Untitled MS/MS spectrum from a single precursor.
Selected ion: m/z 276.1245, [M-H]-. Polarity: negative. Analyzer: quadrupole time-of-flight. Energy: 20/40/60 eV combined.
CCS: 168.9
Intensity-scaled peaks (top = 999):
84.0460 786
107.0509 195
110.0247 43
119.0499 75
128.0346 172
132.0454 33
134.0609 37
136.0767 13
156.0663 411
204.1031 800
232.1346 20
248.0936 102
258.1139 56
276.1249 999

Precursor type [M-H]-; M(neutral) = 276.1245 + 1.0073 = 277.1318 Da.
Mass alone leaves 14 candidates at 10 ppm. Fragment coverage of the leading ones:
C8H19N7O2S -1.1 ppm, 99%
C15H19NO4 +1.3 ppm, 100%
C9H20N5O3P +5.1 ppm, 99%
C8H16FN7O3 +6.9 ppm, 99%
Record: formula C15H19NO4; mass accuracy +1.3 ppm; RDBE 7; chosen by fragment support.
Fragment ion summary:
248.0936 C13H14NO4-, loss of ethylene (C2H4)
204.1031 C12H14NO2-, loss of C3H4O2
128.0346 C5H6NO3-, loss of C10H12O
107.0509 C7H7O-, loss of C8H11NO3
84.0460 C4H6NO-, loss of C11H12O3
Fragment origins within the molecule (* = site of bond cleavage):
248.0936 *Oc1cc(C)ccc1CNC(=O)C1CC1C(=O)O
128.0346 *NC(=O)C1CC1C(=O)O
107.0509 *Oc1cc(C)ccc1*
84.0460 *NC(=O)C1CC1*
Result: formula C15H19NO4, SMILES CCOc1cc(C)ccc1CNC(=O)C1CC1C(=O)O
Isomeric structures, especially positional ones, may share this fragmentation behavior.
